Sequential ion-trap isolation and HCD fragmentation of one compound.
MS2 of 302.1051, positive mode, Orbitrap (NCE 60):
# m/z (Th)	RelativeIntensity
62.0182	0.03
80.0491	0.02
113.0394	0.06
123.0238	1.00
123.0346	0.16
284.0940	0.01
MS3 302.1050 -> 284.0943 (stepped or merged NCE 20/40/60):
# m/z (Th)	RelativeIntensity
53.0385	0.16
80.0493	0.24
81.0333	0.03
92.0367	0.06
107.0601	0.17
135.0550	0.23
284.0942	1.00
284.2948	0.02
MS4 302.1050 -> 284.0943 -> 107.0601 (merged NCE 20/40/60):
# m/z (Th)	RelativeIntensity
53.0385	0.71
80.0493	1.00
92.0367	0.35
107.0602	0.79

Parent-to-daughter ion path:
C14H13FN5O2+ -(H2O)-> C14H11FN5O+
Q: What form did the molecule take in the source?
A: [M+H]+
Q: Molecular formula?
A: C14H12FN5O2
Q: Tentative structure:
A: c1(C(=O)Nc2nc3nc(C)c(C)c(=O)n3[nH]2)ccccc1F
Q: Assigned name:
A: 2-fluoro-N-(7-hydroxy-5,6-dimethyl[1,2,4]triazolo[1,5-a]pyrimidin-2-yl)benzamide
